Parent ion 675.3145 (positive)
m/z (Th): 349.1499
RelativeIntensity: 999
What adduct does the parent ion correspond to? [2M+Na]+
Give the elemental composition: C19H22N2O3
Formula, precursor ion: C38H44N4NaO6+
Which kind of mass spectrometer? Bruker timsTOF Pro 2
CE: 20 eV
